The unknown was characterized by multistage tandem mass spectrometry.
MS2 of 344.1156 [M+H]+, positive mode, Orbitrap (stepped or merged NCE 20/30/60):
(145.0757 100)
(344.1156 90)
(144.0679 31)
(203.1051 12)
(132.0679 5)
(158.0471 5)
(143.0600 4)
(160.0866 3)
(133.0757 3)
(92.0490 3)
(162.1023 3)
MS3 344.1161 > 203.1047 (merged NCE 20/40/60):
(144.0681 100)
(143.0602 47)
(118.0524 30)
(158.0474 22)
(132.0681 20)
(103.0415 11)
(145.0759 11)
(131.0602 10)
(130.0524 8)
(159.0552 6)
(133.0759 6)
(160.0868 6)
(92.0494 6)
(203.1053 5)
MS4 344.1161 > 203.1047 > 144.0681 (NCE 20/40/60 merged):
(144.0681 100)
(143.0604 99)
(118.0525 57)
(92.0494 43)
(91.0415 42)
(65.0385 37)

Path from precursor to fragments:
C18H19ClN3O2+ -(C7H6ClO)-> C11H13N3O+ -(C2H5NO)-> C9H8N2+
Assigned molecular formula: C18H18ClN3O2
SMILES: Cc1cc(Cl)ccc1OCC(=O)NCCc1nc2ccccc2[nH]1
Identified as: N-[2-(1H-benzimidazol-2-yl)ethyl]-2-(4-chloro-2-methylphenoxy)acetamide
